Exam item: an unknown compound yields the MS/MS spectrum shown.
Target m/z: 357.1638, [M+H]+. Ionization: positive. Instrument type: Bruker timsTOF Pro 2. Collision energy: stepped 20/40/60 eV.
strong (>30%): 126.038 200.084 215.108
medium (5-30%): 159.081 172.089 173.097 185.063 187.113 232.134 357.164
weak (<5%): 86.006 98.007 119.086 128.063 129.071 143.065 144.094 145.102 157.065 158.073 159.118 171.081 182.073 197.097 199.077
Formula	C20H24N2O2S
Smiles	Cc1cc2c(cc1C)C1(CCO2)CC1C(=O)NC(C)(C)c1nccs1
